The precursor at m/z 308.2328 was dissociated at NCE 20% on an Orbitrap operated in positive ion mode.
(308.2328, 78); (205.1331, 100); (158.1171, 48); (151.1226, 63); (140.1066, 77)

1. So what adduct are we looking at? [M+H]+
2. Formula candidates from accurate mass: C12H30ClN7 (+1.3 ppm), C17H29N3O2 (-1.5 ppm), C10H26FN9O (+3.5 ppm), C10H29N9S (-3.7 ppm)
3. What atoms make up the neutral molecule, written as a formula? C17H29N3O2
4. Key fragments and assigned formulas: 205.1331 C12H17N2O+, 151.1226 C9H15N2+, 140.1066 C8H14NO+
5. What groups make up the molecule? amide, alcohol, pyrazole
6. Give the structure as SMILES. C=C(C)Cc1c(C)nn(CCC(=O)NC(CO)C(C)C)c1C
